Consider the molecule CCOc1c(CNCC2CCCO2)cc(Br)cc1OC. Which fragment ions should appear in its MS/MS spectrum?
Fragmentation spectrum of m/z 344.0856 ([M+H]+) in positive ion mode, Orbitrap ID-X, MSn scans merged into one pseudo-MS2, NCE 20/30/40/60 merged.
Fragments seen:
```
	65.0385,"7"
	78.0463,"9"
	90.0464,"12"
	91.0541,"11"
	95.0491,"8"
	108.0569,"36"
	134.0726,"8"
	135.0440,"70"
	136.0518,"66"
	149.0596,"21"
	164.0832,"15"
	212.9546,"29"
	213.9624,"33"
	214.9703,"18"
	243.0013,"100"
	344.0851,"40"
```
